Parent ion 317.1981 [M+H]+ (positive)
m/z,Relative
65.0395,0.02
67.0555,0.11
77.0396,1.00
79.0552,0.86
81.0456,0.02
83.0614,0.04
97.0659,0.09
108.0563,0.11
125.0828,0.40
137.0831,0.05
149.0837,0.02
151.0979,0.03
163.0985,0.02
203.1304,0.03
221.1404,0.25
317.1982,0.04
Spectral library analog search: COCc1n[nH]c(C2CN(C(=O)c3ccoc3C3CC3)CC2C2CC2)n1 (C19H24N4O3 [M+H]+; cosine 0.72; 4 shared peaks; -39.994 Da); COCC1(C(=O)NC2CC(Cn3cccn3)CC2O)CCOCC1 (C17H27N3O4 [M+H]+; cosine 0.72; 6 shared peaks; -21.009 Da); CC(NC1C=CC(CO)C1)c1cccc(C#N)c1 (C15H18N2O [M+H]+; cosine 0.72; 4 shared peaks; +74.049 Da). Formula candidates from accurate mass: C17H24N4O2 (+2.8 ppm), C17H32OS2 (+4.3 ppm), C10H21FN10O (+7.7 ppm); 19 CHNOPSFCl formulas within 10 ppm. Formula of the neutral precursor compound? C17H24N4O2. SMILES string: Cc1cnc(NC2CC3CCC2O3)nc1NC1CC2CCC1O2. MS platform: Bruker timsTOF Pro 2. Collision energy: 60 eV.
